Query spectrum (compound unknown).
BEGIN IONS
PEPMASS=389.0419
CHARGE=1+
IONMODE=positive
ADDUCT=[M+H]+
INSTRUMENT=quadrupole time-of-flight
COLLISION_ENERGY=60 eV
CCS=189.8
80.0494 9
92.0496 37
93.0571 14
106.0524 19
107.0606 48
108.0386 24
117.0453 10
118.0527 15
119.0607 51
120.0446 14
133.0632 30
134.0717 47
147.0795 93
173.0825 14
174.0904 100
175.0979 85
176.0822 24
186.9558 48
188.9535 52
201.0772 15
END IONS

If [M+H]+ is correct, the neutral compound is 389.0419 - 1.0073 = 388.0346 Da.
The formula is C17H14BrFN4O (+2.9 ppm, RDBE 12).
Proposed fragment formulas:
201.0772 C10H9N4O+, loss of C7H6BrF
186.9558 C7H5BrF+, loss of C10H10N4O
175.0979 C9H11N4+, loss of C8H4BrFO
173.0825 C9H9N4+, loss of C8H6BrFO
120.0446 C7H6NO+, loss of C10H9BrFN3
108.0386 C7H5F+, loss of C10H10BrN4O
92.0496 C6H6N+, loss of C11H9BrFN3O
Fragment-to-structure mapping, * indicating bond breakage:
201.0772 *C(=O)Nc1ccc(-c2nc(C)n[nH]2)cc1
186.9558 *Cc1cc(F)ccc1Br
175.0979 *Nc1ccc(-c2nc(C)n[nH]2)cc1
173.0825 *Nc1ccc(-c2nc(C)n[nH]2)cc1
Identity: 2-(2-bromo-5-fluorophenyl)-N-[4-(3-methyl-1H-1,2,4-triazol-5-yl)phenyl]acetamide, C17H14BrFN4O, structure Cc1n[nH]c(-c2ccc(NC(=O)Cc3cc(F)ccc3Br)cc2)n1.
